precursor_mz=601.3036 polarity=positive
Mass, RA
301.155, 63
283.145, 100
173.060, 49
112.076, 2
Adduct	[2M+H]+
Neutral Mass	300.1474
Formula	C17H20N2O3
Groups	amide, lactam, benzene ring, furan
Smiles	Cc1cc2occ(C(=O)NCC3CCCC(=O)N3)c2cc1C
Instrument	Bruker timsTOF Pro 2
Collision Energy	40 eV
Ccs	235.9
